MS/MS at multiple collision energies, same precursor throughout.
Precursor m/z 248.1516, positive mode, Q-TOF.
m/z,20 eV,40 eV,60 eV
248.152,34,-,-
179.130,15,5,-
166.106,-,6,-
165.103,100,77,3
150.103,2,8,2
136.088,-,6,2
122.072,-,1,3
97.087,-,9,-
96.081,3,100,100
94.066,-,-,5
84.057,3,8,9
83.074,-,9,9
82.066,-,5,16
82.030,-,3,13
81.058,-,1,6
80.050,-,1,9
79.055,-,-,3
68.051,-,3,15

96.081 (C6H10N+) becomes the base peak at high energy, while 165.103 (C9H13N2O+) holds that role at low energy.
Adduct	[M+H]+
Fragments	179.130 C9H15N4+; 165.103 C9H13N2O+; 96.081 C6H10N+; 82.066 C5H8N+; 82.030 C4H4NO+; 68.051 C4H6N+
Formula	C12H17N5O
Smiles	Cc1nc(C2CCCCN2Cc2ccon2)n[nH]1
